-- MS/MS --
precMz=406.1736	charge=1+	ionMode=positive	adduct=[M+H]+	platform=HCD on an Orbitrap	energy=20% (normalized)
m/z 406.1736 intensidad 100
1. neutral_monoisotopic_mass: 405.1664
2. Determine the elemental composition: C21H22F3N3O2
3. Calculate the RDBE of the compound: 11
